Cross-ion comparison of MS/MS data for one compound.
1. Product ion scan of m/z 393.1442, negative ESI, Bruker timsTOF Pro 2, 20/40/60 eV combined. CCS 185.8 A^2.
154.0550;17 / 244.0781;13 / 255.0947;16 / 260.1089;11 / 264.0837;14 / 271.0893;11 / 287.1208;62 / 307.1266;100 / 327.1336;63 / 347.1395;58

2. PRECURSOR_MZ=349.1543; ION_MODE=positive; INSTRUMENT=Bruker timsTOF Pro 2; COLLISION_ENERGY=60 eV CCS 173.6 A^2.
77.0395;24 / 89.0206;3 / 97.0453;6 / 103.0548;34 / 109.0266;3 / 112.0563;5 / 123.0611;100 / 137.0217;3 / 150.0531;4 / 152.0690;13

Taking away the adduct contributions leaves 348.1460 from 393.1442 as [M+HCOO]-; 348.1470 from 349.1543 as [M+H]+.
{"formula": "C16H20F4N2O2", "fragments": "from the [M+H]+ precursor, 152.0690 C6H9F3N+, 150.0531 C6H7F3N+, 109.0266 C4H4F3+, 97.0453 C6H6F+", "smiles": "c1cc(F)c(COC)cc1CNC(=O)C1CN(C)CC1C(F)(F)F"}
